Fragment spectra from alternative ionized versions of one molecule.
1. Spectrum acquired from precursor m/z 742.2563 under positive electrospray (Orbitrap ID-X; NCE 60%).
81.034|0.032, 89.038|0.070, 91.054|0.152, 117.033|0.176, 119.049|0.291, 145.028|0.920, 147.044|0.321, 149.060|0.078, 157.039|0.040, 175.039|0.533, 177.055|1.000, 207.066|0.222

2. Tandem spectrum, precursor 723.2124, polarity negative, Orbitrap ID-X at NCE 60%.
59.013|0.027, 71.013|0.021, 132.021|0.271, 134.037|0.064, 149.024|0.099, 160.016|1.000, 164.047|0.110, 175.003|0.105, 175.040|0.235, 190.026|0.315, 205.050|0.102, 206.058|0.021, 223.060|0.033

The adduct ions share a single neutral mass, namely 724.2225 from 742.2563 as [M+NH4]+; 724.2197 from 723.2124 as [M-H]-.
Top-ranked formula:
C33H40O18
Fragmentation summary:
from the [M+NH4]+ precursor, 177.055 C10H9O3+, 175.039 C10H7O3+, 147.044 C9H7O2+, 145.028 C9H5O2+, 119.049 C8H7O+
Assign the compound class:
Hydroxycinnamic acids and derivatives
Metabolite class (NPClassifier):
Shikimates and Phenylpropanoids; Phenylpropanoids (C6-C3); Cinnamic acids and derivatives
Identity:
1-Sinapoyl-2-feruloylgentiobiose
Tentative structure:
COc1cc(C=CC(=O)OC2C(OC(=O)C=Cc3cc(OC)c(O)c(OC)c3)OC(COC3OC(CO)C(O)C(O)C3O)C(O)C2O)ccc1O
Family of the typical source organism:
Brassicaceae
